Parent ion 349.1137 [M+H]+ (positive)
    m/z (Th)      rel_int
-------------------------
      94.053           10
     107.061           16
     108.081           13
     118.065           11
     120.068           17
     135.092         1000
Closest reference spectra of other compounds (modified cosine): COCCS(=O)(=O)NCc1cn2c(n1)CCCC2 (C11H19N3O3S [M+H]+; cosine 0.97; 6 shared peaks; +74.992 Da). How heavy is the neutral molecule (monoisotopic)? 348.1056. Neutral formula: C16H17FN4O2S. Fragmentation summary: 135.092 C8H11N2+. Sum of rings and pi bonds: 10. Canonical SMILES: c1(S(=O)(=O)N(C)Cc2cn3c(n2)CCCC3)ccc(C#N)cc1F. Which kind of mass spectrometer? Bruker timsTOF Pro 2. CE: 40 eV. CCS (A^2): 182.9.
